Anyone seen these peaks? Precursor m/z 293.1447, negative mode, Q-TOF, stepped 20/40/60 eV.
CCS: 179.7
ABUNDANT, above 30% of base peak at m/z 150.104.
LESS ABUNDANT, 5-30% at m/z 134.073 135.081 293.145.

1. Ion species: [M-H]-
2. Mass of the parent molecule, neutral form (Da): 294.1514
3. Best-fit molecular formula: C14H22N4OS
4. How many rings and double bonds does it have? 6
5. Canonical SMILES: S(C)C1(CNC(=O)Nc2cnc(C(C)(C)C)nc2)CC1
